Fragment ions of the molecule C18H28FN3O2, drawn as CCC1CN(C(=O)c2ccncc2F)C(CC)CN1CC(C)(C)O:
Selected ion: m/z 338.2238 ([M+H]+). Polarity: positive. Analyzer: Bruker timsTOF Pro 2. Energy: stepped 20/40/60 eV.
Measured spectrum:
96.0245 21% C5H3FN+
124.0197 87% C6H3FNO+
126.1280 9% C8H16N+
141.0463 5% C6H6FN2O+
195.0934 13% C10H12FN2O+
249.1401 50% C14H18FN2O+
320.2136 64% C18H27FN3O+
338.2243 100% C18H29FN3O2+
CCS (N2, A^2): 179.4
